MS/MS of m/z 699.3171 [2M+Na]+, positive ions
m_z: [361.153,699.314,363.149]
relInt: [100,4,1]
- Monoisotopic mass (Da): 338.1630
- Formula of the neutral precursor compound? C20H22N2O3
- Assign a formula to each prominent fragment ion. 361.153 C20H22N2NaO3+
- Instrument: Bruker timsTOF Pro 2
- Which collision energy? 20 eV
- CCS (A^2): 276.2
